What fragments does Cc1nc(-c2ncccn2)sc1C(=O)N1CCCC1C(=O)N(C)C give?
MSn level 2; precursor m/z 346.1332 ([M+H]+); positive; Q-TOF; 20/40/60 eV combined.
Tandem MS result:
TALL	204.0233 [C9H6N3OS+]
MEDIUM	176.0285 [C8H6N3S+], 273.0809 [C13H13N4OS+], 301.0755 [C14H13N4O2S+]
SHORT	346.1332 [C16H20N5O2S+]
Collision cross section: 180.7
